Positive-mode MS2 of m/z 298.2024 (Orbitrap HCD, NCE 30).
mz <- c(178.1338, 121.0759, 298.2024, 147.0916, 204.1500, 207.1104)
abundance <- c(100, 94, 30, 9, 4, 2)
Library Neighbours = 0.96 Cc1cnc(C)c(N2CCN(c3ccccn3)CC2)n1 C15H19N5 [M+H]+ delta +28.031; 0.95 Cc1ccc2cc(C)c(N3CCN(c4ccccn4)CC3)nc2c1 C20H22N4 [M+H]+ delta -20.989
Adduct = [M+H]+
Formula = C17H23N5
Rdbe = 9
Smiles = CCc1cc(CC)nc(N2CCN(c3ccccn3)CC2)n1
